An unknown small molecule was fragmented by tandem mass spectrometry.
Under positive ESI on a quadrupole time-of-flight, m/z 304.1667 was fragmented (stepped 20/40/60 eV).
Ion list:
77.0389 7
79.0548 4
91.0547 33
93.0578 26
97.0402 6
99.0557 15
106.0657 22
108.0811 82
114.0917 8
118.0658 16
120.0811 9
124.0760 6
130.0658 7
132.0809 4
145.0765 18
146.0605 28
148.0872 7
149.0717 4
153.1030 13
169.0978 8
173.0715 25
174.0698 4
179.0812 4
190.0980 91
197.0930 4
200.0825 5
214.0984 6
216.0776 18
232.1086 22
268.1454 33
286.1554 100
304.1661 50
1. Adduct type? [M+H]+
2. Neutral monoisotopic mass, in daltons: 303.1583
3. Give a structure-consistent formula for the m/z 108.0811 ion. C7H10N+
4. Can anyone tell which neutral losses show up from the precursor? H2O (water) to 286.1554
5. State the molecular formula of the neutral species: C16H21N3O3
6. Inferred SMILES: Cc1ccc(NC(=O)Cc2noc(CC(O)C(C)C)n2)cc1
